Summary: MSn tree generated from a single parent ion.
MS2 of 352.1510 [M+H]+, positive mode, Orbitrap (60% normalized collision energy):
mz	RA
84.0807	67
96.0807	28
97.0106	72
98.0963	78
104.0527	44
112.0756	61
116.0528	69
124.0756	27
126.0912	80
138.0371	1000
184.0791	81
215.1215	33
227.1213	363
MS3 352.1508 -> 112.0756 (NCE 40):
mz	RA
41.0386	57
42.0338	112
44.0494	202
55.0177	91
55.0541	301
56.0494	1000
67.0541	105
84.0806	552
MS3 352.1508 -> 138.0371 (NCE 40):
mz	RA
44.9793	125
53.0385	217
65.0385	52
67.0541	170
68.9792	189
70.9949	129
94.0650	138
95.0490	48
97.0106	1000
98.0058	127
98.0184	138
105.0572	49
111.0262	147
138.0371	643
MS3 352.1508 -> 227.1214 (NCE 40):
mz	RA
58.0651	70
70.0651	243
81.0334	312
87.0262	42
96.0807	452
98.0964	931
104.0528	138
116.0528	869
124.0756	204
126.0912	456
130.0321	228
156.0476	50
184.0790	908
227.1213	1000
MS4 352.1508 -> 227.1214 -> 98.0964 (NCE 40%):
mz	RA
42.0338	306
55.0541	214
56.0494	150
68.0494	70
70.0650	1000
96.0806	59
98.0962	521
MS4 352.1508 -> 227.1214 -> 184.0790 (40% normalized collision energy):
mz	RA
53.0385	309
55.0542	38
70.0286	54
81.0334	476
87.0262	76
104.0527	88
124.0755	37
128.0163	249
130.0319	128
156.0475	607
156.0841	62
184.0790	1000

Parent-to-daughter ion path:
C17H26N3OS2+ -(C11H16N2S2)-> C6H10NO+
C17H26N3OS2+ -(C10H18N2OS)-> C7H8NS+
C17H26N3OS2+ -(C6H7NS)-> C11H19N2OS+ -(C5H7NOS)-> C6H12N+
C17H26N3OS2+ -(C6H7NS)-> C11H19N2OS+ -(C2H5N)-> C9H14NOS+
Q: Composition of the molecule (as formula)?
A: C17H25N3OS2
Q: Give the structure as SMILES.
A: O=C(C1CCCN(Cc2nc3c(s2)CCC3)C1)N1CCSCC1
